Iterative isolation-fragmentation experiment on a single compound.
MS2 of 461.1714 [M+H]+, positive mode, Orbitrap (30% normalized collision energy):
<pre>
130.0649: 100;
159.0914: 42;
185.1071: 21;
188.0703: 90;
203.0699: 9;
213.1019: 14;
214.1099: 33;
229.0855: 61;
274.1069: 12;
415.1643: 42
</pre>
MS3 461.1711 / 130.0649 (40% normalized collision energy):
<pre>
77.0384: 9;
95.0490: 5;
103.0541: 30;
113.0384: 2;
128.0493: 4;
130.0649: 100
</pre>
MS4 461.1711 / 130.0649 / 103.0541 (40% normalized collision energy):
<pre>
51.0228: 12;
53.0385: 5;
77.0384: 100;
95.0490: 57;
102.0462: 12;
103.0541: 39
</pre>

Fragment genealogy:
C26H25N2O6+, minus C17H17NO6 gives C9H8N+, minus CHN gives C8H7+
{"formula": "C26H24N2O6", "smiles": "CC(Oc1ccc2c3c(c(=O)oc2c1)CCC3)C(=O)NC(Cc1c[nH]c2ccccc12)C(=O)O", "name": "EiM07-17155"}
